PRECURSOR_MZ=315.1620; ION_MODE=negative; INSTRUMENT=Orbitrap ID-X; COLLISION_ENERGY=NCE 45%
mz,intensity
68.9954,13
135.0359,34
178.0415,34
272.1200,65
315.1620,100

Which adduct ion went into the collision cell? [M-H]-. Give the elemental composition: C17H21FN4O. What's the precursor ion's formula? C17H20FN4O-. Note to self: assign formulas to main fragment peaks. 272.1200 C15H15FN3O-; 135.0359 C7H4FN2-. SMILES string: CN1CCC2(CCCN2C(=O)c2cc(F)cc3[nH]cnc23)CC1.
